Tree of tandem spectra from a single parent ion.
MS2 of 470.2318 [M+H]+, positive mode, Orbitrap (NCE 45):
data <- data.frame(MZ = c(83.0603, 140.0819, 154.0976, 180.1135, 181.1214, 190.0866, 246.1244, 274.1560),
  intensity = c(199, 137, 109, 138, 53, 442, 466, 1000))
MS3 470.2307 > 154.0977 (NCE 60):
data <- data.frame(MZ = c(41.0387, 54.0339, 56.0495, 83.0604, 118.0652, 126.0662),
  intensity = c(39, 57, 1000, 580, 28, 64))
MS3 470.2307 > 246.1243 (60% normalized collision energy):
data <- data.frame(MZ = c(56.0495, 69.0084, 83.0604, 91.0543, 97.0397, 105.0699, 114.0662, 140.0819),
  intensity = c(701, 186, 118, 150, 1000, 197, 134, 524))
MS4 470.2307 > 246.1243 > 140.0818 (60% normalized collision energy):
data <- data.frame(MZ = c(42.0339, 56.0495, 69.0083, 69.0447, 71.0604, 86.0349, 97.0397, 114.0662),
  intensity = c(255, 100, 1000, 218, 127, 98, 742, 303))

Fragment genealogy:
C25H33ClN5O2+ -(C18H21ClN2O)-> C7H12N3O+
C25H33ClN5O2+ -(C12H17ClN2)-> C13H16N3O2+ -(C7H6O)-> C6H10N3O+
Based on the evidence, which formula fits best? C25H32ClN5O2
Best-matching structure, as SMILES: CCc1nn(CCCN2CCN(c3cccc(Cl)c3)CC2)c(=O)n1CCOc1ccccc1
Compound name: nefazodone
